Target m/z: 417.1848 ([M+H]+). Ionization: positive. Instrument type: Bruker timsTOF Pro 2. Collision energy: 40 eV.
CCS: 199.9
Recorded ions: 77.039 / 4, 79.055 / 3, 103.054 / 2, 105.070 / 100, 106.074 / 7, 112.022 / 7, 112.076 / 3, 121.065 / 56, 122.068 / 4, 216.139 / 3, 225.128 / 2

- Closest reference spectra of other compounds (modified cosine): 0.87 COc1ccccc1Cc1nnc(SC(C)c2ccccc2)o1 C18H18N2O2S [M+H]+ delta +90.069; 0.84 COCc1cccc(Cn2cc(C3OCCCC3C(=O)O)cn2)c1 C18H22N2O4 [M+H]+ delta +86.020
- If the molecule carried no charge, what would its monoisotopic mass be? 416.1770
- Give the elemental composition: C22H28N2O4S
- Main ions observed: 121.065 C8H9O+; 112.076 C6H10NO+; 112.022 C5H6NS+; 105.070 C8H9+; 79.055 C6H7+; 77.039 C6H5+
- Into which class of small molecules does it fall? Piperidines
- Structure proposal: COc1ccc(CNC(=O)C2CCN(S(=O)(=O)Cc3ccccc3C)CC2)cc1
